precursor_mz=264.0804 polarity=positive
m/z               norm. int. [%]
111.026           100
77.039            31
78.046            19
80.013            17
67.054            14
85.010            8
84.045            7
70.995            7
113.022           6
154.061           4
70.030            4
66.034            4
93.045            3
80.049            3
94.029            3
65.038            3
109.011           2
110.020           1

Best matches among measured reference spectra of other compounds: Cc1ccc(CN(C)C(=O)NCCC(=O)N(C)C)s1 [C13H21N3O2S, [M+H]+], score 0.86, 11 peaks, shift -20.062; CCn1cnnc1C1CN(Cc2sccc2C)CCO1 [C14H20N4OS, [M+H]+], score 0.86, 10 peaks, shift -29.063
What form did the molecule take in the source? [M+H]+
What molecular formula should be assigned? C12H13N3O2S
Substructures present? amide; thiophene
Proposed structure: Cc1ccsc1CNC(=O)c1ccc(=O)n(C)n1
Instrument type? Bruker timsTOF Pro 2
Which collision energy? 60 eV
CCS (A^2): 167.4
